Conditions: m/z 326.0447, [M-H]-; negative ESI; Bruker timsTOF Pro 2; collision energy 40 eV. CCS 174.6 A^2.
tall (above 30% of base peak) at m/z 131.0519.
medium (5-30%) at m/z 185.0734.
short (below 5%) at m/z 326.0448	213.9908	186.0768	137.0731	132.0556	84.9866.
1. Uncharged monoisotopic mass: 327.0511
2. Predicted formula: C13H14FN3O2S2
3. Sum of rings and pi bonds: 8
4. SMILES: O=C(Nc1nc(-c2cccs2)ns1)C1(CF)CCOCC1
5. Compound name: 4-(fluoromethyl)-N-[3-(thiophen-2-yl)-1,2,4-thiadiazol-5-yl]oxane-4-carboxamide
